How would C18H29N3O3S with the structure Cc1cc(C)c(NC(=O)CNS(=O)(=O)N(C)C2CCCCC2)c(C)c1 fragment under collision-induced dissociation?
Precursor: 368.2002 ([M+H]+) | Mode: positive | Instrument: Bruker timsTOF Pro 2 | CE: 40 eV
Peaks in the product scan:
>30%: [114.128 134.097 136.112 176.095]
5-30%: [162.092 191.118 193.133 255.080]
CCS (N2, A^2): 190.4
